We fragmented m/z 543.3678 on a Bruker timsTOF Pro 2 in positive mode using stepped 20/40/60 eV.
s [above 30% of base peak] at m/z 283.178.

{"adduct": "[2M+Na]+", "formula": "C16H24N2O"}
